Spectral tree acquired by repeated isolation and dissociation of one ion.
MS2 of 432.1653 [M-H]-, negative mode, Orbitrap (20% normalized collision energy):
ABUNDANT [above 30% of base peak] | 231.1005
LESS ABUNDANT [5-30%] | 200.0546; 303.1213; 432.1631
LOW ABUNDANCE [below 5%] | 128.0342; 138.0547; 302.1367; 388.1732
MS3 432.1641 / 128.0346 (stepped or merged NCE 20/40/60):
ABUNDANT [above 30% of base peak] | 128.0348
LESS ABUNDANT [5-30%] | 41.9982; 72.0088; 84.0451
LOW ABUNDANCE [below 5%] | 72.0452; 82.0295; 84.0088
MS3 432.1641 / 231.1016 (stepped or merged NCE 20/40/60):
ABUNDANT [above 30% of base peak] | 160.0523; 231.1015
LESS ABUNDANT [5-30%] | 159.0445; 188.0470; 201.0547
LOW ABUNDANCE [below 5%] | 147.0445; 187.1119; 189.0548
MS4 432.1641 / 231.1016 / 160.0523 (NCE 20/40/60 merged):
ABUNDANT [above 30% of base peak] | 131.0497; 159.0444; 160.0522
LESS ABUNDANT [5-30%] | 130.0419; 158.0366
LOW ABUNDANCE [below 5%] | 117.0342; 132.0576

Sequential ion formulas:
C22H26NO8-, minus C17H20O5 gives C5H6NO3-
C22H26NO8-, minus C8H11NO5 gives C14H15O3-, minus C4H7O gives C10H8O2-
FORMULA: C22H27NO8
NAME: EiM07-16994
SMILES: CCCCc1cc(=O)oc2c(C)c(OC(C)C(=O)NC(CCC(=O)O)C(=O)O)ccc12
